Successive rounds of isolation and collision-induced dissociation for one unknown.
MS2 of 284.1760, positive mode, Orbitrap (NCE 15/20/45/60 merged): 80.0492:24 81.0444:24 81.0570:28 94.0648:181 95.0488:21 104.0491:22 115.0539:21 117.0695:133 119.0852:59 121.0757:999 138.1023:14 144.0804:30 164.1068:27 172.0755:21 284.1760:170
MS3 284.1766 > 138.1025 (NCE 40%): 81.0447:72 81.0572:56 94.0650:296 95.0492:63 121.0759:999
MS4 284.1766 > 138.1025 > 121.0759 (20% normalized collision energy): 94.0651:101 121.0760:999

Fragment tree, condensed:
C17H22N3O+ -(C10H10O)-> C7H12N3+ -(H3N)-> C7H9N2+
1. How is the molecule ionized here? [M+H]+
2. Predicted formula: C17H21N3O
3. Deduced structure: CCc1cccc(CC(=O)NC2CCCc3cn[nH]c32)c1
